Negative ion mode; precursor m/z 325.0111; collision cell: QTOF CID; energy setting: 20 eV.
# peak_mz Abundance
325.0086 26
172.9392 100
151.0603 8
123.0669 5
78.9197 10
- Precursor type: [M-H]-
- Best-fit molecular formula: C12H12BrFN4O
- Annotate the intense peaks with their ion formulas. 172.9392 C6H3BrF-; 151.0603 C6H7N4O-; 123.0669 C5H7N4-; 78.9197 Br-
- SMILES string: CCn1cnnc1CNC(=O)c1cc(Br)ccc1F
- Name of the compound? 5-bromo-N-[(4-ethyl-4H-1,2,4-triazol-3-yl)methyl]-2-fluorobenzamide
